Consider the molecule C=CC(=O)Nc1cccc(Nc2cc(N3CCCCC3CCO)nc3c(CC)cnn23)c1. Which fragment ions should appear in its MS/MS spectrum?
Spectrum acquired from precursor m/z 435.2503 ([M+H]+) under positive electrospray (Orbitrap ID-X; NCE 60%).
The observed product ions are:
- major [over 30%]: 306.1358 [C17H16N5O+] 252.1248 [C14H14N5+] 214.0979 [C12H12N3O+] 212.0822 [C12H10N3O+] 95.0854 [C7H11+] 67.0541 [C5H7+] 55.0178 [C3H3O+]
- moderate [5 to 30%]: 335.1623 [C18H19N6O+] 308.1511 [C17H18N5O+] 307.1310 [C16H15N6O+] 279.1248 194.0716 187.0867 164.0707 161.0710 [C9H9N2O+] 134.0713 93.0697 [C7H9+] 93.0446 84.0806 [C5H10N+] 55.0542 [C4H7+]
